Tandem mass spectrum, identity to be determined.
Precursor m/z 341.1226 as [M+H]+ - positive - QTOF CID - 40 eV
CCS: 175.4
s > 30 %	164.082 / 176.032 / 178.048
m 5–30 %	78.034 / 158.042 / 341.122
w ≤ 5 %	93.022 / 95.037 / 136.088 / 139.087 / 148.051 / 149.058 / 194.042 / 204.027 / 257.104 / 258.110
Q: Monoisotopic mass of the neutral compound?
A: 340.1147
Q: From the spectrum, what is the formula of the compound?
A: C15H15F3N4O2
Q: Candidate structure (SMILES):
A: CN(C)c1cncc(NC(=O)c2cccc(OCC(F)(F)F)n2)c1
